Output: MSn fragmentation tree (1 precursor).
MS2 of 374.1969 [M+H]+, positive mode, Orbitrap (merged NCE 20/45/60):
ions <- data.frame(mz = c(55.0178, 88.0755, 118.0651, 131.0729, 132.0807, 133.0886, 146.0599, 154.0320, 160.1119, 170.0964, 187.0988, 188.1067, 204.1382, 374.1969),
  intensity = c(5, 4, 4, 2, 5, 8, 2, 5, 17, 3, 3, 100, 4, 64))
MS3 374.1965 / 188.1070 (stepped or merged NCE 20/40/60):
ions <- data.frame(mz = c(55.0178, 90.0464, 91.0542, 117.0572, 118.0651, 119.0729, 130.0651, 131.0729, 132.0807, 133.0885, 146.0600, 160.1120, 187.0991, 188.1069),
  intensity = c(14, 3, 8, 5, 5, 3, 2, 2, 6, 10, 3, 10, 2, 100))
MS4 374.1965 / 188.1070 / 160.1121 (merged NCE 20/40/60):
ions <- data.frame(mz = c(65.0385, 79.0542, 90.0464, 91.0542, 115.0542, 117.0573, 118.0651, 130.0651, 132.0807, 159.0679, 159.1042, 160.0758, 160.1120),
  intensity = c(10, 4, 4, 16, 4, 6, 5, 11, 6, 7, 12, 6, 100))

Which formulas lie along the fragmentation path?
C22H24N5O+, minus C10H10N4 gives C12H14NO+, minus CO gives C11H14N+
Question: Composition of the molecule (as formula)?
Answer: C22H23N5O
Question: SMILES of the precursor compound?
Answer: Cc1nc(NCc2cccc(N3CCCCC3=O)c2)cc(-c2ccccn2)n1
